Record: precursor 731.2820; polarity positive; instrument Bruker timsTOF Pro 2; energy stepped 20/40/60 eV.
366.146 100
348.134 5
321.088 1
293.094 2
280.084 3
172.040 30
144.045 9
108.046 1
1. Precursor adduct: [2M+H]+
2. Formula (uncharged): C20H19N3O4
3. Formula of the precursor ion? C40H39N6O8+
4. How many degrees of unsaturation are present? 13
5. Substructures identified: amide, benzene ring, pyridine
6. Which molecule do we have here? N-{4-[(dimethylcarbamoyl)methoxy]phenyl}-1-oxo-1,2-dihydroisoquinoline-3-carboxamide
7. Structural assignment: CN(C)C(=O)COc1ccc(NC(=O)c2cc3ccccc3c(=O)[nH]2)cc1
